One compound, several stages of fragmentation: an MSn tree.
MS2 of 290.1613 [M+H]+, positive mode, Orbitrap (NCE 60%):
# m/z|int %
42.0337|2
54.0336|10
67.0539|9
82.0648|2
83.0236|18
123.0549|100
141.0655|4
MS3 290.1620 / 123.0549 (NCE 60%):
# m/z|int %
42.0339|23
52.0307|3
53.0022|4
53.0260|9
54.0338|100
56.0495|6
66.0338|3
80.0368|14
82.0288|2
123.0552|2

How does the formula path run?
C14H20N5O2+, minus C8H13N3O gives C6H7N2O+
- Molecular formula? C14H19N5O2
- Compound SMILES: c1(C2CCN(C(=O)c3cc(C)nn3C)CC2)nc(C)no1
- Name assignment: 1-(1,3-dimethyl-1H-pyrazole-5-carbonyl)-4-(3-methyl-1,2,4-oxadiazol-5-yl)piperidine
